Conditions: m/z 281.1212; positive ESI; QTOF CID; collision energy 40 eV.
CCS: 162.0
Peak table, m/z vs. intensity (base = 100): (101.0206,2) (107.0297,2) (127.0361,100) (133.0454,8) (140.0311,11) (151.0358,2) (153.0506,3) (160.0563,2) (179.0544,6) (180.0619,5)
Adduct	[M+H]+
Formula	C13H14F2N4O
Rdbe	8
Smiles	CC(=O)N(C)Cc1cn(Cc2ccc(F)cc2F)nn1
